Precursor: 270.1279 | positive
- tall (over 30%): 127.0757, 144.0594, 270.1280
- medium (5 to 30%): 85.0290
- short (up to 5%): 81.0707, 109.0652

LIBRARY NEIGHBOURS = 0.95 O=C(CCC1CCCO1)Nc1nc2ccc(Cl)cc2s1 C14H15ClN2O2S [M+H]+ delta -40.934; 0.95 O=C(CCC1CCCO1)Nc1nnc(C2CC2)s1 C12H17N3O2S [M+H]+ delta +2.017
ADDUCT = [M+H]+
FORMULA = C12H19N3O2S
FRAGMENTS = 144.0594 C5H10N3S+; 127.0757 C7H11O2+; 85.0290 C4H5O2+; 81.0707 C6H9+
RDBE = 5
SMILES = CC(C)c1nnc(NC(=O)CCC2CCCO2)s1
INSTRUMENT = Bruker timsTOF Pro 2
COLLISION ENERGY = 20 eV
CCS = 160.9
